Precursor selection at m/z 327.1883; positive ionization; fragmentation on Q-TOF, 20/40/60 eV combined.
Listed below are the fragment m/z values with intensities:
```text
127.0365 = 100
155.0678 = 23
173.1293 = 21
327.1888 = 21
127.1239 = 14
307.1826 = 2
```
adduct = [M+H]+
neutral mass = 326.1806
fragments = 173.1293 C8H17N2O2+, 155.0678 C9H9F2+, 127.1239 C7H15N2+, 127.0365 C7H5F2+
formula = C17H24F2N2O2
smiles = CCC(C(=O)O)N1CCN(C(CC)c2ccc(F)cc2F)CC1
name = 2-{4-[1-(2,4-difluorophenyl)propyl]piperazin-1-yl}butanoic acid
